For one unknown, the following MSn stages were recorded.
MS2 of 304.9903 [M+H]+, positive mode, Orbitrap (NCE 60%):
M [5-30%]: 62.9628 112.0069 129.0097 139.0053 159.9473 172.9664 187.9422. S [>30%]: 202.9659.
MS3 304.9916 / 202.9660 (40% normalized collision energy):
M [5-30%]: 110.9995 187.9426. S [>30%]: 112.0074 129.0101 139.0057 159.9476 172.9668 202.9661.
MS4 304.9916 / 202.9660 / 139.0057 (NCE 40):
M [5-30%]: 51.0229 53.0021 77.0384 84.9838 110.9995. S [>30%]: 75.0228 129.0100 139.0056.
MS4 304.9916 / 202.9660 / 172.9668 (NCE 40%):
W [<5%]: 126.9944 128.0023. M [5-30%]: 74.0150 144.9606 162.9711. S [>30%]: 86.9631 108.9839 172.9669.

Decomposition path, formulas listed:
C11H11Cl2N2O2S+, minus C3H6N2S gives C8H5Cl2O2+
Formula: C11H10Cl2N2O2S
Name: 3,5-dichloro-N-(4,5-dihydro-1,3-thiazol-2-yl)-4-methoxybenzamide
Smiles: COc1c(Cl)cc(C(=O)NC2=NCCS2)cc1Cl
